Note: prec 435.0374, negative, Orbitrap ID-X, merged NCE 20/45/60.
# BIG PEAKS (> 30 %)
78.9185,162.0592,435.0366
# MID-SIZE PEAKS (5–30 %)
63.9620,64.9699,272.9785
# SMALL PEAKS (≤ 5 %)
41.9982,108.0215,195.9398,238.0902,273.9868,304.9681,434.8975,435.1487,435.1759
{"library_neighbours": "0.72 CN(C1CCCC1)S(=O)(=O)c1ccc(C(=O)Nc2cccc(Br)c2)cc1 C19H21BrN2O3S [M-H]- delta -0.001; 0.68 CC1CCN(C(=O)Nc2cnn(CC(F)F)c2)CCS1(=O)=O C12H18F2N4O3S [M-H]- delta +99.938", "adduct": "[M-H]-", "neutral_mass": "436.0456", "formula": "C19H21BrN2O3S", "diagnostic_ions": "78.9185 = bromide", "class": "Benzene and substituted derivatives / Anilides", "smiles": "O=C(Nc1cccc(Br)c1)c1cccc(S(=O)(=O)N2CCCCCC2)c1", "name": "AK-7"}
